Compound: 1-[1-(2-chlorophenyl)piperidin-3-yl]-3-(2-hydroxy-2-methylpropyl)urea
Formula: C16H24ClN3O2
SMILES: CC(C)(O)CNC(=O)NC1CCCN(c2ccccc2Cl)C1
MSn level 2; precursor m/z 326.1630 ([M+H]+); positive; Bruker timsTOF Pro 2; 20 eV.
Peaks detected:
- 194.0736: 26
- 211.1005: 10
- 237.0794: 100
- 308.1533: 21
- 326.1632: 51
